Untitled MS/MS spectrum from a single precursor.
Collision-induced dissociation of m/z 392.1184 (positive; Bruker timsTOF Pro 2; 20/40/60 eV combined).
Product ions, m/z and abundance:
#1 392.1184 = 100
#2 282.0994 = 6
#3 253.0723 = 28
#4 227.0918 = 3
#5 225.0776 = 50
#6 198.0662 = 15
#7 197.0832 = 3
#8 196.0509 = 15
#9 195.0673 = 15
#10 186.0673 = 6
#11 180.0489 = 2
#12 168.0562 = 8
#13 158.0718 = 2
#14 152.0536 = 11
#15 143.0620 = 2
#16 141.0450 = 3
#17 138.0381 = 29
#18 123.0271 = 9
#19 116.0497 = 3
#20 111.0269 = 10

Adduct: [M+H]+
Formula: C20H17N5O2S
Smiles: O=C(Cn1cnc2c(cnn2-c2ccccc2)c1=O)N1CCc2sccc2C1
